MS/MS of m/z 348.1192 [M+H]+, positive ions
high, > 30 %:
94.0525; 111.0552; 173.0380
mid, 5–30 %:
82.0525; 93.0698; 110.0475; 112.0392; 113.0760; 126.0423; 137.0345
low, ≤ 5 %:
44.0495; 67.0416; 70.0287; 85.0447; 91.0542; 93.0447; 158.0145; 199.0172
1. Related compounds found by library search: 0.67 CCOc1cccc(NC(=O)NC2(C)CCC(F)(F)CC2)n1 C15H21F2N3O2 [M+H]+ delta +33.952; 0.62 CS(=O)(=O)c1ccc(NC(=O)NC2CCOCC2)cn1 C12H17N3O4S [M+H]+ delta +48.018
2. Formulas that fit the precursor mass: C14H19F2N3O3S (+1.2 ppm), C19H22ClNOS (+2.5 ppm), C18H22NO2PS (+3.0 ppm); 40 CHNOPSFCl formulas within 5 ppm
3. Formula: C14H19F2N3O3S
4. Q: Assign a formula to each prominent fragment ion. 173.0380 C6H9N2O2S+, 111.0552 C5H7N2O+, 110.0475 C5H6N2O+, 94.0525 C5H6N2+, 82.0525 C4H6N2+
5. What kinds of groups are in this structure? sulfone; urea; pyridine
6. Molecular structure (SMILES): n1ccc(S(C)(=O)=O)cc1NC(=O)NCCC1CCC(F)(F)C1
7. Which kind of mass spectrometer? Orbitrap ID-X
8. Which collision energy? NCE 60
